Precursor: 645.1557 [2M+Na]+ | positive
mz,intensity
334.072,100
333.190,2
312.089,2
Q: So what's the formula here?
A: C14H17NO5S
Q: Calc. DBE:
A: 7
Q: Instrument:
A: Bruker timsTOF Pro 2
Q: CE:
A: 40 eV
Q: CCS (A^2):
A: 278.8
